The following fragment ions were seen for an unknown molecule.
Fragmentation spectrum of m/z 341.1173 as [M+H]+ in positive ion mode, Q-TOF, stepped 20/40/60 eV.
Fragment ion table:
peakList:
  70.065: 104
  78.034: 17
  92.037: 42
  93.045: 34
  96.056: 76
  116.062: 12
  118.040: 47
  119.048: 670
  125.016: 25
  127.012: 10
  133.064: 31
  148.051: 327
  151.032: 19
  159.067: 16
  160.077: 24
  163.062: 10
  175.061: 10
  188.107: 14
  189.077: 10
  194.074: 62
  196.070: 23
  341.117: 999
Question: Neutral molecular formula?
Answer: C18H17ClN4O
Question: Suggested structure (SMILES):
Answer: O=C(c1ccc2nncn2c1)N1CCCC1Cc1ccccc1Cl
